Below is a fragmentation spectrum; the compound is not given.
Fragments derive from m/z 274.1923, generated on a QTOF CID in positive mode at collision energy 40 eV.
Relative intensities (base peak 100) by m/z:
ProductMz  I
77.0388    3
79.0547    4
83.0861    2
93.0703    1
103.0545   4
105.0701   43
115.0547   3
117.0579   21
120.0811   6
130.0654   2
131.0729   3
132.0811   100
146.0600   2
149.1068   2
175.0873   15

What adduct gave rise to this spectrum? [M+H]+
Which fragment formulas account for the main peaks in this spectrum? 175.0873 C10H11N2O+, 132.0811 C9H10N+, 120.0811 C8H10N+, 117.0579 C8H7N+, 115.0547 C9H7+, 105.0701 C8H9+, 103.0545 C8H7+, 79.0547 C6H7+
Formula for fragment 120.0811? C8H10N+
Molecular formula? C16H23N3O
What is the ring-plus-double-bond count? 7
Groups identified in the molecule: secondary amine, urea, benzene ring
What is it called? 1-cyclohexyl-3-[(2,3-dihydro-1H-isoindol-5-yl)methyl]urea
Proposed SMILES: O=C(NCc1ccc2c(c1)CNC2)NC1CCCCC1
